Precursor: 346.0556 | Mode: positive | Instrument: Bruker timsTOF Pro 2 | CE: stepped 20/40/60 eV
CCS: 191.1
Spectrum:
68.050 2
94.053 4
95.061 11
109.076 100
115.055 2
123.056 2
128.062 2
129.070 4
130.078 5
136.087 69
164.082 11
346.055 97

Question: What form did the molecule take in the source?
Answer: [M+H]+
Question: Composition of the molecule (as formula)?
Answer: C16H16BrN3O
Question: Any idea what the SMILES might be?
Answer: Cc1nccc(C(=O)NC2CC(c3ccc(Br)cc3)C2)n1
